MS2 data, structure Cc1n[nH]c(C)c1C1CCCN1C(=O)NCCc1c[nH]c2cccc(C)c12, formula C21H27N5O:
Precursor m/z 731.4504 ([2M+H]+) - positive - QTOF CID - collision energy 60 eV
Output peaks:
217.109:8[C11H13N4O+] 192.115:82 173.108:30[C11H13N2+] 158.097:81[C11H12N+] 70.066:100[C4H8N+]
